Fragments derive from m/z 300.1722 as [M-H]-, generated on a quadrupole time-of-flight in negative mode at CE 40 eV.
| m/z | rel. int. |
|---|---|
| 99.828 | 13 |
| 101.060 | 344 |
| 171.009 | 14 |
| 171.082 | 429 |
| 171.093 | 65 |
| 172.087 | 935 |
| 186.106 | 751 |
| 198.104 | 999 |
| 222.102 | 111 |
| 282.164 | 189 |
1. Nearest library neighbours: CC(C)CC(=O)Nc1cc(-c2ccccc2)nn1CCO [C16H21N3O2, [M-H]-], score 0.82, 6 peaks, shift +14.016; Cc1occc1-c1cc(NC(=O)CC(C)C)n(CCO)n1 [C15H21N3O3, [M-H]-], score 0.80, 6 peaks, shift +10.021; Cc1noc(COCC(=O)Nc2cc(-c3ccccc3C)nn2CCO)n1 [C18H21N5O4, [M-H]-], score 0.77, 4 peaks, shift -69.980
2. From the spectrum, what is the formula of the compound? C17H23N3O2
3. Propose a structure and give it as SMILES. Cc1ccccc1-c1cc(NC(=O)CC(C)C)n(CCO)n1
4. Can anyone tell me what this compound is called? N-[1-(2-hydroxyethyl)-3-(2-methylphenyl)-1H-pyrazol-5-yl]-3-methylbutanamide
